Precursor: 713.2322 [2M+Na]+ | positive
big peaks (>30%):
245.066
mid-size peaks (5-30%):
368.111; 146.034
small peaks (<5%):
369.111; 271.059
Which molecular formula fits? C18H19NO6. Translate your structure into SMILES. COc1ccccc1OCc1ccc(C(=O)N2CCCC2C(=O)O)o1. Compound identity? 1-{5-[(2-methoxyphenoxy)methyl]furan-2-carbonyl}pyrrolidine-2-carboxylic acid. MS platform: Bruker timsTOF Pro 2. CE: 60 eV. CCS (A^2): 243.8.
